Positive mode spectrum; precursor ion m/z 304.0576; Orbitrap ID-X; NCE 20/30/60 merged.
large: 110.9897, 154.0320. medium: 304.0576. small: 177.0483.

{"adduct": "[M+H]+", "neutral_mass": "303.0500", "candidate_formulas": "C14H13N3OS2 (+1.1 ppm), C12H15FNO3PS (+3.0 ppm), C8H11Cl2N9 (-3.7 ppm), C11H6FN7O3 (-4.3 ppm); 29 CHNOPSFCl formulas within 5 ppm", "formula": "C14H13N3OS2", "groups": "amide, thiophene, pyrazole", "smiles": "O=C(NCCn1ccc(-c2cccs2)n1)c1cccs1"}
